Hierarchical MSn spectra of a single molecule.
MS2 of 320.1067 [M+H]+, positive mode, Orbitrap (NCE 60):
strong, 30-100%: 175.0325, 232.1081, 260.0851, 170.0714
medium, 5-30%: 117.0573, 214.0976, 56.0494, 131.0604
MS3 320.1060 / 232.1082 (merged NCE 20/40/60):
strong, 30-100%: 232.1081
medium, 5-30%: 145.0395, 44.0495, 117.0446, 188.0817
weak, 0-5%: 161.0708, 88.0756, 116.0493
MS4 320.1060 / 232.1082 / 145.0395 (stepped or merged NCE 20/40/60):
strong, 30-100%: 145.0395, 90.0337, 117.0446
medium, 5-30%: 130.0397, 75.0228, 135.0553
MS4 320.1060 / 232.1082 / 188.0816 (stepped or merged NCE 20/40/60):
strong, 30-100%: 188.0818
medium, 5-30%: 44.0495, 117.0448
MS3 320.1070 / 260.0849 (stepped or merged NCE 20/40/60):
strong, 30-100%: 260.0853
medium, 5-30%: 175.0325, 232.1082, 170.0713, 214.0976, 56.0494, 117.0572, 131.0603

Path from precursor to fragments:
C15H18N3O3S+, minus C2H4O2 gives C13H14N3OS+
Molecular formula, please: C15H17N3O3S. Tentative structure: COC(=O)CSc1nc(N2CCOCC2)c2ccccc2n1.
